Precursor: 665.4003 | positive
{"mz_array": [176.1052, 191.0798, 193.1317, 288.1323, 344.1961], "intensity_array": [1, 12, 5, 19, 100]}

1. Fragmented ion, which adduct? [2M+Na]+
2. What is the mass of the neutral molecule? 321.2052
3. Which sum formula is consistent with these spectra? C17H27N3O3
4. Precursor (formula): C34H54N6NaO6+
5. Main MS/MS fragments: 288.1323 C13H19N3NaO3+, 193.1317 C9H18N2NaO+, 191.0798 C8H12N2NaO2+
6. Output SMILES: CCC(C)c1cc(C(=O)NCCC(=O)N2CCCCCC2)on1
7. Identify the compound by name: N-[3-(azepan-1-yl)-3-oxopropyl]-3-(butan-2-yl)-1,2-oxazole-5-carboxamide
8. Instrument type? Bruker timsTOF Pro 2
9. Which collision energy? 60 eV
10. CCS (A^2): 261.6
